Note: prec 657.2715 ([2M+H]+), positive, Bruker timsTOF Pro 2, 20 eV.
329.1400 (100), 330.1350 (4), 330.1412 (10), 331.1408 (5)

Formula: C17H17FN4O2
Precursor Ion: C34H35F2N8O4+
